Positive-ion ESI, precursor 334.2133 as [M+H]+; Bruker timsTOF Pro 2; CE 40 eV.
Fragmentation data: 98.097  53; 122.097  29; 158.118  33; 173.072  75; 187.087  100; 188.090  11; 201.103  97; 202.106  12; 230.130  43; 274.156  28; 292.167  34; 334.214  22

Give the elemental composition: C18H27N3O3
Write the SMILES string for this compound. CC(C)OCC(O)CN1CCC(n2c(=O)[nH]c3ccccc32)CC1
